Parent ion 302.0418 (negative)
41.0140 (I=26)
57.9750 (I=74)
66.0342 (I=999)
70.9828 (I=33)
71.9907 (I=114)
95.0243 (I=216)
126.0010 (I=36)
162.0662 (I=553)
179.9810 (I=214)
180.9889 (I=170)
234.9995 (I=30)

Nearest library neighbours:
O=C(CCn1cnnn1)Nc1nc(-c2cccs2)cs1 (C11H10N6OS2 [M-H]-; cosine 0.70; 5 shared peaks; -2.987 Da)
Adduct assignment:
[M-H]-
Give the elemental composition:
C14H13N3OS2
Candidate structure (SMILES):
O=C(CCn1cccc1)Nc1nc(-c2cccs2)cs1
MS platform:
Orbitrap ID-X
Energy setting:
60% (normalized)
